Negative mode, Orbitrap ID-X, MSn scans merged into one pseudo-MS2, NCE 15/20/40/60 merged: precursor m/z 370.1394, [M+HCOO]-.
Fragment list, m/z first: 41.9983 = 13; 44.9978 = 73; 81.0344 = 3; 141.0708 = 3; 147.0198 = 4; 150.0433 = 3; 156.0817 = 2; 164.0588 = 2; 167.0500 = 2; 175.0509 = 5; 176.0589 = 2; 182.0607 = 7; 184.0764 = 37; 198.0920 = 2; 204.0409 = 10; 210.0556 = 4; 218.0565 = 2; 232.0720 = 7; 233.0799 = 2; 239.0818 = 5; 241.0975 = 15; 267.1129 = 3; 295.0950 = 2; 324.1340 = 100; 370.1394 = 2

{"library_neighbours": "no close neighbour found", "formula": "C18H19N3O3", "diagnostic_ions": "41.9983 = cyanate", "rdbe": "11", "class": "Pyridines and derivatives / Pyridinecarboxylic acids and derivatives", "smiles": "CNC(=O)c1cc(C(=O)NC2CC2)cn(Cc2ccccc2)c1=O"}
